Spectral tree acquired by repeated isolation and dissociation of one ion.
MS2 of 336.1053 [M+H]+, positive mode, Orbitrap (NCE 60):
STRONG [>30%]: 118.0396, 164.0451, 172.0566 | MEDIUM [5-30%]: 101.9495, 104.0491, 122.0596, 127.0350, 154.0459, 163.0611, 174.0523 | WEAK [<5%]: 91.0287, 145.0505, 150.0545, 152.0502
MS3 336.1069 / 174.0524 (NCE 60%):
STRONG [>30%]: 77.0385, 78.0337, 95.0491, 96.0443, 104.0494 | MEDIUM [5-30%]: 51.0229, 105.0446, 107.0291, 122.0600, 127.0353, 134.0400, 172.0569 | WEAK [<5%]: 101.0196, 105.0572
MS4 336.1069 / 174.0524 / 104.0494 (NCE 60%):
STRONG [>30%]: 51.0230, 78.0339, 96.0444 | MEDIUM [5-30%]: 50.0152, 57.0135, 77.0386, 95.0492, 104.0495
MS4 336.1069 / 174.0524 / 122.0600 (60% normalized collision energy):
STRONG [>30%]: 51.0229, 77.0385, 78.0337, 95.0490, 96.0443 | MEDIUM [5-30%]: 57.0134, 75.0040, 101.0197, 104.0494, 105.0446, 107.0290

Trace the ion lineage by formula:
C15H13F3N5O+, minus C7H6N4O gives C8H7F3N+, minus CHF3 gives C7H6N+
Question: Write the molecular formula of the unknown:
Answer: C15H12F3N5O
Question: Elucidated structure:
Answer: CC(NC(=O)c1ccnc2ccnn12)c1ccc(C(F)(F)F)nc1
